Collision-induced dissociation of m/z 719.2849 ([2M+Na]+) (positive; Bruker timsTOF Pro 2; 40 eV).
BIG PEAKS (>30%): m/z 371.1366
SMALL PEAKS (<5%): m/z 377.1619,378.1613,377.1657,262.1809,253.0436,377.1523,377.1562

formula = C21H20N2O3
precursor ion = C42H40N4NaO6+
fragments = 371.1366 C21H20N2NaO3+
